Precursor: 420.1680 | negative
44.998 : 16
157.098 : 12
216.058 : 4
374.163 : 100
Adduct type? [M+HCOO]-. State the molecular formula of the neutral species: C18H22FN5O3. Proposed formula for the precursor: C19H23FN5O5-. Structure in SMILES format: COCC(=O)N1CCN(C(=O)NCc2ccc(-n3ccnc3)c(F)c2)CC1. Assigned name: N-{[3-fluoro-4-(1H-imidazol-1-yl)phenyl]methyl}-4-(2-methoxyacetyl)piperazine-1-carboxamide. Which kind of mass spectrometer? Orbitrap ID-X. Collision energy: NCE 15.
